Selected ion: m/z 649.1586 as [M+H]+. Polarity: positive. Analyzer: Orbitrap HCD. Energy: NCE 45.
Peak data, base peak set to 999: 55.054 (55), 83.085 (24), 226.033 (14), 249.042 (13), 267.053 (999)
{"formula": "C29H34Cl2N6O3S2", "class": "Organoheterocyclic compounds > Diazinanes > Piperazines", "smiles": "O=C(Nc1nc(-c2cc(Cl)cs2)c(N2CCN(C3CCCCC3)CC2)s1)c1cnc(N2CCC(C(=O)O)CC2)c(Cl)c1", "name": "Avatrombopag"}
